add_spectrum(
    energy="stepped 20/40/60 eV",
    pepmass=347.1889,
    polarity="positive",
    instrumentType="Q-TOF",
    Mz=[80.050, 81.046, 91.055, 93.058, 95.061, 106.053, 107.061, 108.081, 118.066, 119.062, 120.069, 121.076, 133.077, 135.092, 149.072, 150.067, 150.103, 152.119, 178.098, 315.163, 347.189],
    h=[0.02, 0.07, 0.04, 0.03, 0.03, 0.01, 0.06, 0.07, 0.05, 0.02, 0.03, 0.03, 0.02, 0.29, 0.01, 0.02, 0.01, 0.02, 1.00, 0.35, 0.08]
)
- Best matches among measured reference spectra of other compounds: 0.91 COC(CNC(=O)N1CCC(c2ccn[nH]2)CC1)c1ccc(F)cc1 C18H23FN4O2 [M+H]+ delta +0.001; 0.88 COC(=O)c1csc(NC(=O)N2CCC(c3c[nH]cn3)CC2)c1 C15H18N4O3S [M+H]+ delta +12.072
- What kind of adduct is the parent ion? [M+H]+
- Molecular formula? C18H23FN4O2
- Rings/DBs: 9
- Annotation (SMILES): COC(CNC(=O)N1CCC(c2c[nH]cn2)CC1)c1ccc(F)cc1
